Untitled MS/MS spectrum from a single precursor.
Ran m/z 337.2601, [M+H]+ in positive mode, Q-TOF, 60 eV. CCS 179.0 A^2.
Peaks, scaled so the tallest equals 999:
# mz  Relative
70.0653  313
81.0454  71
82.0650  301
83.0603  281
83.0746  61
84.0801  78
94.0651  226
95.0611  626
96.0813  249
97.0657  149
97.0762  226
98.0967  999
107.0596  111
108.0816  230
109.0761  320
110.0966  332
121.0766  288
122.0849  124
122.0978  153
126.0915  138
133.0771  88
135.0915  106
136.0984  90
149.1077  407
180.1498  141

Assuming [M+H]+, subtracting the adduct gives 337.2601 - 1.0073 = 336.2528 Da for the neutral.
At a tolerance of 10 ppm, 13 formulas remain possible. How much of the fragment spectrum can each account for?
C18H32N4O2 +0.9 ppm, 97%
C11H29FN10O +5.5 ppm, 55%
C14H28N10 +8.9 ppm, 94%
Annotation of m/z 97.0657 as C6H9O+ requires C18H32N4O2; C14H28N10 cannot supply it.
The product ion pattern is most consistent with C18H32N4O2 (mass error +0.9 ppm, RDBE 5).
Peak-by-peak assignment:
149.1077 C9H13N2+, loss of C9H20N2O2
121.0766 C7H9N2+, loss of C11H24N2O2
110.0966 C7H12N+, loss of C11H21N3O2
109.0761 C6H9N2+, loss of C12H24N2O2
98.0967 C6H12N+, loss of C12H21N3O2
95.0611 C5H7N2+, loss of C13H26N2O2
83.0603 C4H7N2+, loss of C14H26N2O2
82.0650 C5H8N+, loss of C13H25N3O2
70.0653 C4H8N+, loss of C14H25N3O2
For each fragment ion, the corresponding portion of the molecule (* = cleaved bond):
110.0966 *CC1CCCN(C)C1*
98.0967 *C1CCCN(C)C1*
95.0611 *C(*)c1cncn1C
83.0603 *c1cncn1C
Record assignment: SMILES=COC1(CNCC2CCCN(C)C2c2cncn2C)CCOCC1; formula=C18H32N4O2
